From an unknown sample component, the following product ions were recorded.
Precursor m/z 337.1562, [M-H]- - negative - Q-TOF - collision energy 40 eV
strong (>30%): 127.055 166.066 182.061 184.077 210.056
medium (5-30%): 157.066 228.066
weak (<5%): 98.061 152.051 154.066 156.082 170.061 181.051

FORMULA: C20H22N2O3
SMILES: C1OCCN(C(=O)CNC(=O)c2ccc3ccccc3c2)C12CCC2
NAME: N-(2-{8-oxa-5-azaspiro[3.5]nonan-5-yl}-2-oxoethyl)naphthalene-2-carboxamide
